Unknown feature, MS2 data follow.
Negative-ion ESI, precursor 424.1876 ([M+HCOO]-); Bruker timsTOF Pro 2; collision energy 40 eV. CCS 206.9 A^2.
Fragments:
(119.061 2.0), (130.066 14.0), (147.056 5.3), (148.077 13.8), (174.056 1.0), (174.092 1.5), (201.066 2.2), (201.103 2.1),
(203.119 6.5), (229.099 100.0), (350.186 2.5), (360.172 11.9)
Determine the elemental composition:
C22H25N3O3
SMILES:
O=C(NCc1cccc(NC(=O)C2CCC2)c1)NC1c2ccccc2CC1O
Identify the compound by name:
N-[3-({[(2-hydroxy-2,3-dihydro-1H-inden-1-yl)carbamoyl]amino}methyl)phenyl]cyclobutanecarboxamide
